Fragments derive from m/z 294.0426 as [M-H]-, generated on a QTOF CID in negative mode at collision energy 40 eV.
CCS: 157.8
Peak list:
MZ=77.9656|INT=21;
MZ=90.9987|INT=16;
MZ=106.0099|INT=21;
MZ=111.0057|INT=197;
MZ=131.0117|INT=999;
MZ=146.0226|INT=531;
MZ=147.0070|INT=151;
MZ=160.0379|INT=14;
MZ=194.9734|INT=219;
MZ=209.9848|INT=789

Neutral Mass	295.0490
Precursor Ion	C11H11F3NO3S-
Fragments	209.9848 C6H3F3NO2S-; 194.9734 C6H2F3O2S-; 131.0117 C6H2F3-; 111.0057 C6HF2-
Formula	C11H12F3NO3S
Rdbe	5
Groups	alcohol; sulfonamide; benzene ring; aryl fluoride
Smiles	O=S(=O)(NCC(O)C1CC1)c1cc(F)c(F)c(F)c1
